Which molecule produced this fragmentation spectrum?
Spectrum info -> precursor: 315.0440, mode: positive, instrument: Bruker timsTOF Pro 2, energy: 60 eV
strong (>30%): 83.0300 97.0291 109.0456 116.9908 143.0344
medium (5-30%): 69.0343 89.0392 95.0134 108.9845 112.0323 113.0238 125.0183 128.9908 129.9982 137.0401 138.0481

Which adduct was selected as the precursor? [M+H]+. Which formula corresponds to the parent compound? C14H12ClFO5. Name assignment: 5-[2-(2-chloro-4-fluorophenoxy)ethoxy]-2-(hydroxymethyl)-4H-pyran-4-one. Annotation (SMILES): c1(OCCOc2coc(CO)cc2=O)ccc(F)cc1Cl.
